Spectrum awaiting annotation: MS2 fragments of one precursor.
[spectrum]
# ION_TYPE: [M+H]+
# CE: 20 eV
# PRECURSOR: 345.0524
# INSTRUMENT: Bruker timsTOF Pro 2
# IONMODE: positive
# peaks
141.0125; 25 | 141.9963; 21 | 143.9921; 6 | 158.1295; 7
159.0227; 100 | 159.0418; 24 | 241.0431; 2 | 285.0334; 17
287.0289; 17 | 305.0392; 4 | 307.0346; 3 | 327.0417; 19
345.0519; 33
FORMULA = C14H11F3N2O3S
SMILES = O=C(Cc1ccccc1C(F)(F)F)NCc1nc(C(=O)O)cs1
